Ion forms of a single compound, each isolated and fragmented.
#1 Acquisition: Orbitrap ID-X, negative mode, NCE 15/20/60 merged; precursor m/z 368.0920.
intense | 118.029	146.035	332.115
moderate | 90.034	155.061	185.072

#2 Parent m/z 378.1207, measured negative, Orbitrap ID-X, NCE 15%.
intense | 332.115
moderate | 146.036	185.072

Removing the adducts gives 333.1226 from 368.0920 as [M+Cl]-, 333.1225 from 378.1207 as [M+HCOO]-.
1. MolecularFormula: C18H15N5O2
2. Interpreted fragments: from the [M+HCOO]- precursor, 332.115 C18H14N5O2-; 185.072 C11H9N2O-; 146.036 C7H4N3O-
3. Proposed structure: n1nc2ccccc2c(=O)n1CCNC(=O)c1c[nH]c2ccccc12
